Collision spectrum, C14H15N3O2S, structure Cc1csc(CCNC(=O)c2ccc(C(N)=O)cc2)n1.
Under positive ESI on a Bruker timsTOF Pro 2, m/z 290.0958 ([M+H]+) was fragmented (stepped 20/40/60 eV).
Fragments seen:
73.0109 3
75.0233 3 C6H3+
103.0184 12 C7H3O+
120.0449 3 C7H6NO+
126.0381 100 C6H8NS+
148.0402 13 C8H6NO2+
290.0966 16 C14H16N3O2S+
Ion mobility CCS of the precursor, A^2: 171.1
